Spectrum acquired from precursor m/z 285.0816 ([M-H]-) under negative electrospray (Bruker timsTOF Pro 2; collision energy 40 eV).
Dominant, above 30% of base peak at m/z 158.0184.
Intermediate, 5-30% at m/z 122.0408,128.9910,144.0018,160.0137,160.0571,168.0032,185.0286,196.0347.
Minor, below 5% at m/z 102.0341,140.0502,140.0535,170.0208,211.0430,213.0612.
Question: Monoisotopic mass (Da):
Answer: 286.0884
Question: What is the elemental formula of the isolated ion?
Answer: C13H15ClFN2O2-
Question: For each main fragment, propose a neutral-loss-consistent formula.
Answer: 196.0347 C10H8ClFN-; 185.0286 C8H7ClFN2-; 158.0184 C7H6ClFN-; 144.0018 C6H4ClFN-; 122.0408 C7H5FN-
Question: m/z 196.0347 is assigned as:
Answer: C10H8ClFN-
Question: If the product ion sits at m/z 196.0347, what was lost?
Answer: C3H7NO2
Question: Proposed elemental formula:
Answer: C13H16ClFN2O2
Question: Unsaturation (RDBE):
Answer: 6
Question: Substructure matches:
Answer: amide, alcohol, aniline nitrogen, benzene ring, pyrrolidine, aryl fluoride, aryl chloride
Question: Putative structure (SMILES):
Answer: C1(NC(=O)C(C)O)CCN(c2ccc(Cl)c(F)c2)C1
Question: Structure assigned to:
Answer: N-[1-(4-chloro-3-fluorophenyl)pyrrolidin-3-yl]-2-hydroxypropanamide
